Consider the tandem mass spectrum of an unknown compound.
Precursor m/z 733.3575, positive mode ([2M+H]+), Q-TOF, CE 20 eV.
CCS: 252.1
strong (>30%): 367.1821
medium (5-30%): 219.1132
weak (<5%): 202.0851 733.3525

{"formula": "C22H23FN2O2", "smiles": "O=C(NC1(c2ccc(F)cc2)CCC1)c1cccc(CN2CCCC2=O)c1"}
